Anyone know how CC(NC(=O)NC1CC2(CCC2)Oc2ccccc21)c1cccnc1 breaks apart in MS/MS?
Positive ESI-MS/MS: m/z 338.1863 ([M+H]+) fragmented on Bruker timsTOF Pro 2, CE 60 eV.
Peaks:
79.0419 45 C5H5N+
91.0545 33 C7H7+
106.0528 41 C6H6N2+
106.0655 67 C7H8N+
107.0608 52 C6H7N2+
131.0495 65 C9H7O+
134.0480 31 C7H6N2O+
149.0715 100 C8H9N2O+
